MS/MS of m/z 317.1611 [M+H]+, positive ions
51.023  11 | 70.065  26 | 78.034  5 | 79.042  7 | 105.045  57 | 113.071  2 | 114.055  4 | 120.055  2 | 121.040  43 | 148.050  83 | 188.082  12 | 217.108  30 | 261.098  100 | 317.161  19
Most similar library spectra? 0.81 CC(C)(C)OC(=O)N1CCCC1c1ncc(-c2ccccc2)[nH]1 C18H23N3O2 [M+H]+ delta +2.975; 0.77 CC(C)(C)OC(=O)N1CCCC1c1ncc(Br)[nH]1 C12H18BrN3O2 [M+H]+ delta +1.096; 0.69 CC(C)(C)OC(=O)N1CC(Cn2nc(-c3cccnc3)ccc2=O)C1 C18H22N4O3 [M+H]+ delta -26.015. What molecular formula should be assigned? C16H20N4O3. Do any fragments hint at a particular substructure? 70.065 = pyrrolinium (proline/pyrrolidine immonium). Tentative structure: CC(C)(C)OC(=O)N1CCCC1c1nc(-c2ccncc2)no1. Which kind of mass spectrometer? Orbitrap ID-X, MSn scans merged into one pseudo-MS2. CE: merged NCE 20/30/40/60.
